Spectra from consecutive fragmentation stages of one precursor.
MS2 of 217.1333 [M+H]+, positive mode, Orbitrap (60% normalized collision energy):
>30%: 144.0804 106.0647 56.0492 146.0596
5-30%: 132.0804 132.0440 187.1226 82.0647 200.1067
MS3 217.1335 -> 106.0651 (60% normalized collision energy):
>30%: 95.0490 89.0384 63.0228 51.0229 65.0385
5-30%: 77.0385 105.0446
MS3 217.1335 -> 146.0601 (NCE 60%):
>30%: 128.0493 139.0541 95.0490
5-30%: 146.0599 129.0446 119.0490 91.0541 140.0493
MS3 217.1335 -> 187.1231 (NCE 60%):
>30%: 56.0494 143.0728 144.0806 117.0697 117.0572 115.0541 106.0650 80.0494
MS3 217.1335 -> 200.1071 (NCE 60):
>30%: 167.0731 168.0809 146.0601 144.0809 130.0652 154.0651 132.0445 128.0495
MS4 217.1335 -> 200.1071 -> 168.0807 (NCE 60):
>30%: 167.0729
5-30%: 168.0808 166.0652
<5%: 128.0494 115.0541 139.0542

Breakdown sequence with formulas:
C13H17N2O+ -(C6H9NO)-> C7H8N+
C13H17N2O+ -(C4H9N)-> C9H8NO+
C13H17N2O+ -(CH2O)-> C12H15N2+
C13H17N2O+ -(H3N)-> C13H14NO+ -(CH4O)-> C12H10N+
Molecular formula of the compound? C13H16N2O. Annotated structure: O=C1Nc2ccccc2CC12CCNCC2.
